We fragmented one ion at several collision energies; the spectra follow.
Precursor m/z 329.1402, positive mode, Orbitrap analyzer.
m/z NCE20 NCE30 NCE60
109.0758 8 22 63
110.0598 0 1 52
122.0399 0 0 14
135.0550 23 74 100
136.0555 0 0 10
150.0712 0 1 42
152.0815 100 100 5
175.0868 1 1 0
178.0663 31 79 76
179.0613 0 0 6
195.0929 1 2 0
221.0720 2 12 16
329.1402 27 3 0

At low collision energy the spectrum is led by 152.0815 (C7H10N3O+); at high energy, 135.0550 (C7H7N2O+) takes over.
adduct: [M+H]+
fragments: 221.0720 C11H10FN2O2+, 178.0663 C10H9FNO+, 152.0815 C7H10N3O+, 150.0712 C9H9FN+, 135.0550 C7H7N2O+, 122.0399 C7H5FN+, 109.0758 C6H9N2+
formula: C17H17FN4O2
smiles: Cc1cccnc1NC(=O)NC1CC(=O)N(c2cccc(F)c2)C1
